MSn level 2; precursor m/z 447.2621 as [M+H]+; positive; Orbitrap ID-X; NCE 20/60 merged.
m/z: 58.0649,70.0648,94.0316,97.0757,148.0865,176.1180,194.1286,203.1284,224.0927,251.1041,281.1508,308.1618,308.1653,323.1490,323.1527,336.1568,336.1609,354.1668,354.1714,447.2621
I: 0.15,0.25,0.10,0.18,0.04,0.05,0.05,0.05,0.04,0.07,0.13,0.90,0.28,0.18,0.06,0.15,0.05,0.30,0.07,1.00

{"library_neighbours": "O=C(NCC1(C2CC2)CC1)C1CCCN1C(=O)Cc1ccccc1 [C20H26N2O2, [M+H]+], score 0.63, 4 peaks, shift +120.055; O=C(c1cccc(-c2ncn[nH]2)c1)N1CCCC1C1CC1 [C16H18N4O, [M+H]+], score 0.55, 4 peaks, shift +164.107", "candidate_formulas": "C24H30N8O (+1.3 ppm), C23H43ClN2S2 (-1.8 ppm), C19H40ClFN2O6 (-2.4 ppm), C15H36ClFN8O4 (+3.6 ppm), C20H35F5N2O3 (-4.4 ppm); 52 CHNOPSFCl formulas within 5 ppm", "formula": "C24H30N8O", "class": "Diazinanes / Piperazines", "smiles": "CN1CCN(c2ccc(Nc3ncc4cc5n(c4n3)C3(CCCCC3)CNC5=O)nc2)CC1", "name": "Trilaciclib"}
